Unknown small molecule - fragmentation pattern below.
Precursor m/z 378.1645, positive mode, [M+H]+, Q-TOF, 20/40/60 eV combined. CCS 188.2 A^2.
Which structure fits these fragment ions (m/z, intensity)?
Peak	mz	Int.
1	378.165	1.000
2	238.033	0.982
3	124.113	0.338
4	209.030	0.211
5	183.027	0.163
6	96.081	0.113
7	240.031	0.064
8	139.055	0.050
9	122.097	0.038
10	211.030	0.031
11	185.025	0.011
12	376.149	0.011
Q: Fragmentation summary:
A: 238.033 C14H8NOS+, 209.030 C13H7NS+, 124.113 C8H14N+
Q: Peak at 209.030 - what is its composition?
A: C13H7NS+
Q: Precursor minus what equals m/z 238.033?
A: C8H16N2
Q: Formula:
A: C22H23N3OS
Q: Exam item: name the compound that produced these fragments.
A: 2-[(2-cyanophenyl)sulfanyl]-N-(octahydroindolizin-1-yl)benzamide
Q: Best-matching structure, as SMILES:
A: N#Cc1ccccc1Sc1ccccc1C(=O)NC1CCN2CCCCC12
